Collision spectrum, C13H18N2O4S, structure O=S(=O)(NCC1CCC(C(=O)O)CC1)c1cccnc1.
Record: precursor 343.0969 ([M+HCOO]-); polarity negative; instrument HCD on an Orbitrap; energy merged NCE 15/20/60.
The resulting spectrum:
61.9878 (I=3); 63.9619 (I=2) [O2S-]; 93.0453 (I=29); 141.9961 (I=6) [C5H4NO2S-]; 157.0070 (I=56) [C5H5N2O2S-]; 297.0915 (I=100) [C13H17N2O4S-]
